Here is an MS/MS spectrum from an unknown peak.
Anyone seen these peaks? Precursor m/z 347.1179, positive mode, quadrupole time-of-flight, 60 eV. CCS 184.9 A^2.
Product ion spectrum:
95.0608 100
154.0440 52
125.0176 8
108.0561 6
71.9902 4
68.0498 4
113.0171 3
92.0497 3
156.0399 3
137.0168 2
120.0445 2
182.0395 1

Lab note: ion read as [M+H]+, so M = 347.1179 - 1.0073 = 346.1106 Da.
Mass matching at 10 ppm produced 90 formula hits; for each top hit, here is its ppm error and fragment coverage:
C13H19FN4O4S -1.4 ppm, 100%
C16H18N4O3S +1.9 ppm, 100%
C14H23N2O4PS -2.9 ppm, 100%
C11H19ClN8OS +4.4 ppm, 100%
Same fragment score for C16H18N4O3S and C13H19FN4O4S; reported formula C16H18N4O3S (error +1.9 ppm, RDBE 10).
Main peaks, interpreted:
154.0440 C6H8N3S+, loss of C10H11NO3
125.0176 C5H5N2S+, loss of C11H14N2O3
108.0561 C5H6N3+, loss of C11H13NO3S
95.0608 C5H7N2+, loss of C11H12N2O3S
92.0497 C6H6N+, loss of C10H13N3O3S
71.9902 C2H2NS+, loss of C14H17N3O3
Annotation: c1(C)cc(N)nc(SCC(=O)Nc2ccc3c(c2)OCCCO3)n1, C16H18N4O3S
